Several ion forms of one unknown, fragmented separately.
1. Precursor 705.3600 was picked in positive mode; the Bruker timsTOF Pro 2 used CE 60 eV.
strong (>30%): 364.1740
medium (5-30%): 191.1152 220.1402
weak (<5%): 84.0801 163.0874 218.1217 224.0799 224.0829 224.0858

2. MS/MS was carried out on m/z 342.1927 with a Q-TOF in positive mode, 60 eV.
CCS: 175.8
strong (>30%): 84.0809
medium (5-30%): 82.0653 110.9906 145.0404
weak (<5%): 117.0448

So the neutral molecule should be 341.1854 from 705.3600 as [2M+Na]+; 341.1854 from 342.1927 as [M+H]+.
- What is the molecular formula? C18H23N5O2
- Which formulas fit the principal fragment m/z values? from the [M+H]+ precursor, 145.0404 C8H5N2O+; 117.0448 C7H5N2+; 84.0809 C5H10N+; 82.0653 C5H8N+
- Structure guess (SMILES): O=C(NCC1CN(C(=O)c2n[nH]c3ccccc23)C1)C1CCCN1C
